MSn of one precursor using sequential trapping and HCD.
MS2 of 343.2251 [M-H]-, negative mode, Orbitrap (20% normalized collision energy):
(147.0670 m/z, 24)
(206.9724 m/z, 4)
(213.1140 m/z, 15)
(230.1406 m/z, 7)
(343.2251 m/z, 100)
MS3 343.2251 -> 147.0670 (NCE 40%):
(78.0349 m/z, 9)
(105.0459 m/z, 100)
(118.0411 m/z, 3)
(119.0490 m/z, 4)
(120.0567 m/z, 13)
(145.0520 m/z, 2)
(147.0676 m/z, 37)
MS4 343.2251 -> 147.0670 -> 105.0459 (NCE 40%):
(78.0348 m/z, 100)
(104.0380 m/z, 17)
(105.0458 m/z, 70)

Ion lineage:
C18H27N6O- -(C11H20N2O)-> C7H7N4- -(CH2N2)-> C6H5N2-
1. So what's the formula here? C18H28N6O
2. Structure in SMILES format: CCN(CC)CC(=O)NCC1CC(Nc2ncnc3cc(C)[nH]c23)C1
